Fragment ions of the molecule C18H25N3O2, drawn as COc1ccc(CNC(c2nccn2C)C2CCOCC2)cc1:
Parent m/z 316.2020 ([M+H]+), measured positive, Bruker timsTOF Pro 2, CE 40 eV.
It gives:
83.061 ... 14; 95.061 ... 6; 96.069 ... 6; 121.065 ... 100; 147.092 ... 6; 149.108 ... 57; 161.108 ... 15; 179.119 ... 20
